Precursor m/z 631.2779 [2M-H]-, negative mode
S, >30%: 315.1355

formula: C17H20N2O4
fragments: 315.1355 C17H19N2O4-
rdbe: 9
instrument: Bruker timsTOF Pro 2
collision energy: 20 eV
ccs: 234.2
